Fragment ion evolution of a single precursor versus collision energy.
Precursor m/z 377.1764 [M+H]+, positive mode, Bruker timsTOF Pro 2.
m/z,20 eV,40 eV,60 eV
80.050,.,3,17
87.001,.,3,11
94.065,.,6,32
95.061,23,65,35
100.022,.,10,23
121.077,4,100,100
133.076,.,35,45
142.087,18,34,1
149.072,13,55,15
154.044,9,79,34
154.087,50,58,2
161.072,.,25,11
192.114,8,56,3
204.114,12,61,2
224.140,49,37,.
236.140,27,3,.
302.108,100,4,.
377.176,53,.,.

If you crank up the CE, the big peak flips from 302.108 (C14H16N5OS+) to 121.077 (C7H9N2+).
- Key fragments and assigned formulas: 302.108 C14H16N5OS+; 236.140 C12H18N3O2+; 224.140 C11H18N3O2+; 204.114 C11H14N3O+; 192.114 C10H14N3O+; 161.072 C9H9N2O+; 154.087 C8H12NO2+; 154.044 C6H8N3S+
- So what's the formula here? C17H24N6O2S
- Which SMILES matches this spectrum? COCCN1C(=O)CC(CNc2nc(C3CC3)ns2)C1c1cnn(C)c1
